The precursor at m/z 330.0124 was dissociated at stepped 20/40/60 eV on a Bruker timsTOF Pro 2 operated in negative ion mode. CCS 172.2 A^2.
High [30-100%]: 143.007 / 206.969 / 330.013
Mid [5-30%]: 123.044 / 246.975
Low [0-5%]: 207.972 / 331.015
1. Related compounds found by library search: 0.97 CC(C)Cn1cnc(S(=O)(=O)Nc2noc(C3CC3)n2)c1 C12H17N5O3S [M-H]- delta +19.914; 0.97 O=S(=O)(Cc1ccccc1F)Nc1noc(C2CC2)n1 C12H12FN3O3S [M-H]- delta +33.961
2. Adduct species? [M-H]-
3. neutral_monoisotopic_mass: 331.0194
4. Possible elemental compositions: C12H11ClFN3O3S (+0.9 ppm), C20H7ClFNO (-1.0 ppm), C8H15ClF4NO2PS (+3.3 ppm), C10H15Cl2NO7 (-8.7 ppm), C15H7F2N3O2S (-9.1 ppm); 96 CHNOPSFCl formulas within 10 ppm
5. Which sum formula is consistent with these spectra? C12H11ClFN3O3S
6. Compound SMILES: O=S(=O)(Cc1ccc(F)c(Cl)c1)Nc1noc(C2CC2)n1
